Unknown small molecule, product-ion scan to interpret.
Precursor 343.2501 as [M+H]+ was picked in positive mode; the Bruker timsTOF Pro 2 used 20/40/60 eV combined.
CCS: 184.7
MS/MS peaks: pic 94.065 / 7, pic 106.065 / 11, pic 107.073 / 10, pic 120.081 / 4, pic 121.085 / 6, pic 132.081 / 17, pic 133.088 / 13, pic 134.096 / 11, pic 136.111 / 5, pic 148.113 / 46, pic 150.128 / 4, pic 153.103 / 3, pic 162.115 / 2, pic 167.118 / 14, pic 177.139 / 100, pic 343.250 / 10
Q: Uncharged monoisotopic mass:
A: 342.2420
Q: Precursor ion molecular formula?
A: C20H31N4O+
Q: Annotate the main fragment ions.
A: 177.139 C11H17N2+; 148.113 C10H14N+; 132.081 C9H10N+
Q: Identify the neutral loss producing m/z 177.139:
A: C9H14N2O
Q: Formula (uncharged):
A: C20H30N4O
Q: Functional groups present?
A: secondary amine; pyridine; pyrazole
Q: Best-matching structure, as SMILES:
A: CCn1cc(C2OCCC2CNCc2cnccc2C(C)(C)C)cn1
